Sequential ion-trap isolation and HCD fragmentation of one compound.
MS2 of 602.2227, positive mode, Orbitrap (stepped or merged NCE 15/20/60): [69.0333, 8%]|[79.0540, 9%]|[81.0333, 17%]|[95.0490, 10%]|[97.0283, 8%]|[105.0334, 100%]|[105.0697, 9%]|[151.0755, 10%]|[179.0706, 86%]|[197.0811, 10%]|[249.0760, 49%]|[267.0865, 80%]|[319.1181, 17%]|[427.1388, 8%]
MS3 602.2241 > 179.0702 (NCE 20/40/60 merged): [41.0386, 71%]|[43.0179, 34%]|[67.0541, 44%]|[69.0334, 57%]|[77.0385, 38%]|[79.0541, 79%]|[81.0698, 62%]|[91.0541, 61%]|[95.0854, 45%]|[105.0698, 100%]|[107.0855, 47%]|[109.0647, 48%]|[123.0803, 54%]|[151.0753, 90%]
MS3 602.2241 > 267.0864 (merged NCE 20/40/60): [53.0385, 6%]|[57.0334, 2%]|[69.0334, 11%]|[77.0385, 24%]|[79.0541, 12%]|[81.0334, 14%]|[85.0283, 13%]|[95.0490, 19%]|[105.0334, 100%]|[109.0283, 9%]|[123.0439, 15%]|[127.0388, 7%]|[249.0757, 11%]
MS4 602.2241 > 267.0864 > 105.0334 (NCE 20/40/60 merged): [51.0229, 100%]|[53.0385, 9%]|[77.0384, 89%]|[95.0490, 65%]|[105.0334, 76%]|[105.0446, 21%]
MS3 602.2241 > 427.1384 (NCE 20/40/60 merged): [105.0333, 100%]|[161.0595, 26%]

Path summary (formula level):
C30H36NO12+ -(C20H25NO9)-> C10H11O3+
C30H36NO12+ -(C17H21NO6)-> C13H15O6+ -(C6H10O5)-> C7H5O+
C30H36NO12+ -(C7H13NO4)-> C23H23O8+
1. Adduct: [M+NH4]+
2. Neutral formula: C30H32O12
3. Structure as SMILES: CC12CC3(O)OC(O1)C1(COC(=O)c4ccccc4)C3CC21OC1OC(COC(=O)c2ccccc2)C(O)C(O)C1O
4. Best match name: Benzoylpaeoniflorin
5. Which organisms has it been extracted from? Paeonia lactiflora, Paeonia emodi, Paeonia rockii, Paeonia peregrina, among others
